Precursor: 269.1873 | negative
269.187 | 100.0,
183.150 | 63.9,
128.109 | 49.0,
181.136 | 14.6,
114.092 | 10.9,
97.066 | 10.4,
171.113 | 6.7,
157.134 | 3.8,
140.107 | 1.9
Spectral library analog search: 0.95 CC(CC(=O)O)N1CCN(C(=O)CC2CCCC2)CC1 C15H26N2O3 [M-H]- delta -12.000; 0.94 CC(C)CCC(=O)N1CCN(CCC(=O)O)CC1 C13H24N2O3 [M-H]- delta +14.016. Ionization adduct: [M-H]-. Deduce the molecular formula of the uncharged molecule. C14H26N2O3. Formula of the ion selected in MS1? C14H25N2O3-. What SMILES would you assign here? CCC(C)CC(=O)N1CCN(C(C)CC(=O)O)CC1. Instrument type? Bruker timsTOF Pro 2. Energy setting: 20/40/60 eV combined. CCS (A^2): 176.0.
